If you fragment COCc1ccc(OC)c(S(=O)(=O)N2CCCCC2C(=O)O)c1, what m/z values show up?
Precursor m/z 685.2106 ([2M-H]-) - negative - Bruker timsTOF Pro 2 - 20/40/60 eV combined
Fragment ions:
- +++ (above 30% of base peak): 342.103
- ++ (5-30%): 119.051
- + (below 5%): 151.075
